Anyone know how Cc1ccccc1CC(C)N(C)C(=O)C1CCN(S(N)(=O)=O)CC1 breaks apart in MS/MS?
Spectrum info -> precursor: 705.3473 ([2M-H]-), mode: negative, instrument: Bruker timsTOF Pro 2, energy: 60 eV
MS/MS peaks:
77.964		5 "NO2S-"
94.994		5 "H3N2O2S-"
141.102		7 "C7H13N2O-"
220.074		82
352.170		100 "C17H26N3O3S-"
